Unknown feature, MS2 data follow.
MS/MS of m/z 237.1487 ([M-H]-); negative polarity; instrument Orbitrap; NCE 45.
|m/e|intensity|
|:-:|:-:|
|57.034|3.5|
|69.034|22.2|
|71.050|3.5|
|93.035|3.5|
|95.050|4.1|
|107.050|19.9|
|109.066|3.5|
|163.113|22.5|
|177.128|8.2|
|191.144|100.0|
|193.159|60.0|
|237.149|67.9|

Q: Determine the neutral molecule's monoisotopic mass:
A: 238.1569
Q: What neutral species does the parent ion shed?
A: CO2 (carbon dioxide) to 193.159; CH2O2 (formic acid (or H2O + CO)) to 191.144; C3H6O2 (C3H6O2 (methyl acetate or propionic acid)) to 163.113
Q: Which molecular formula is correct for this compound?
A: C14H22O3
Q: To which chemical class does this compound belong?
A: Beta hydroxy acids and derivatives
Q: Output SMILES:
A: CC1(C)CCCC2(C)C=C(C(=O)O)C(O)CC12
